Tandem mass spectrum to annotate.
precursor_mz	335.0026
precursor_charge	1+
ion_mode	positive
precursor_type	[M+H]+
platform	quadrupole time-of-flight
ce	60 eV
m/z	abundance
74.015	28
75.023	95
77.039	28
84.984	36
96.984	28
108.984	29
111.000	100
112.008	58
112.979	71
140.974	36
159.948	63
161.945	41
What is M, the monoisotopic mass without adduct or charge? 333.9946
Seeing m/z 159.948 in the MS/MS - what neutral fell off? C6H11N2O2S
Any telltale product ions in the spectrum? 77.039 = phenyl
Neutral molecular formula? C12H12Cl2N2O3S
Identify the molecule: 1-(3,4-dichloro-2-methoxybenzenesulfonyl)-3,5-dimethyl-1H-pyrazole
Structure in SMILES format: COc1c(S(=O)(=O)n2nc(C)cc2C)ccc(Cl)c1Cl
